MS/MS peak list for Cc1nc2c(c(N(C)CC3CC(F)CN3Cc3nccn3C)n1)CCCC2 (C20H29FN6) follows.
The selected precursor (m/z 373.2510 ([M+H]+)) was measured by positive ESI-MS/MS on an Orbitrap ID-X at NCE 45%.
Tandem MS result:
ProductMz  intensity  label
--------------------------------
94.065     0.12       C6H8N+
95.060     1.00       C5H7N2+
114.071    0.03       C6H9FN+
176.118    0.04       C10H14N3+
178.134    0.04       C10H16N3+
190.134    0.05       C11H16N3+
196.124    0.27       C10H15FN3+
242.165    0.08       C15H20N3+
291.198    0.03       C16H24FN4+
